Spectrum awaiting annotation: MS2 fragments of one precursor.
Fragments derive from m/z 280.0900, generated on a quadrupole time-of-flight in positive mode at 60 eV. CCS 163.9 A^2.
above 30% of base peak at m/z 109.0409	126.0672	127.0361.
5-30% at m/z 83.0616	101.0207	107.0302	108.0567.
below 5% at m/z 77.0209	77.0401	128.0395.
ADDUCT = [M+H]+
NEUTRAL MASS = 279.0819
PRECURSOR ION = C13H12F2N3O2+
FRAGMENTS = 127.0361 C7H5F2+, 83.0616 C4H7N2+
FORMULA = C13H11F2N3O2
RDBE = 9
GROUPS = amide, benzene ring, pyrimidine, aryl fluoride
SMILES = O=C(Cc1ccc(F)c(F)c1)Nc1cc(C)[nH]c(=O)n1
NAME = 2-(3,4-difluorophenyl)-N-(6-methyl-2-oxo-1,2-dihydropyrimidin-4-yl)acetamide
